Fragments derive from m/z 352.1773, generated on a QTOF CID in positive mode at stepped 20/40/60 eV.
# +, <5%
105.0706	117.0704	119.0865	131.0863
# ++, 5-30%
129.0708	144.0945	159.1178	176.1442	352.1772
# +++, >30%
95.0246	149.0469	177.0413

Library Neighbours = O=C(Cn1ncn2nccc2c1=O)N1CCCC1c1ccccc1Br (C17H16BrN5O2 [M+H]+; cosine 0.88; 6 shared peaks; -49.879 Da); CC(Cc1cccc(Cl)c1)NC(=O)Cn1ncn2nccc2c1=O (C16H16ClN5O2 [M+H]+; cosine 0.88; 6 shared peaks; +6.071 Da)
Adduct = [M+H]+
Neutral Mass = 351.1695
Candidate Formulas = C12H26F4N3O2P (+0.4 ppm), C19H21N5O2 (+1.4 ppm), C11H25N7O4S (+3.3 ppm), C18H26ClN3O2 (-3.8 ppm); 40 CHNOPSFCl formulas within 10 ppm
Formula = C19H21N5O2
Fragments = 177.0413 C7H5N4O2+, 176.1442 C12H18N+, 159.1178 C12H15+, 149.0469 C6H5N4O+, 144.0945 C11H12+
Groups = amide, benzene ring, pyrrolidine, pyrazole
Smiles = Cc1ccc(C)c(C2CCCN2C(=O)Cn2ncn3nccc3c2=O)c1
